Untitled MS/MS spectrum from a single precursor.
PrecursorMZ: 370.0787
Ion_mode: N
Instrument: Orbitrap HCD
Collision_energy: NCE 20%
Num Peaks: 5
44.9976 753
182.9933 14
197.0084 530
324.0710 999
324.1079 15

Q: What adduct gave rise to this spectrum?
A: [M+HCOO]-
Q: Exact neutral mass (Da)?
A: 325.0805
Q: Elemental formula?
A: C12H15ClF3N3O2
Q: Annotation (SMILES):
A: Cc1c(Cl)c(C(F)(F)F)nn1CC(=O)NCC1CCCO1
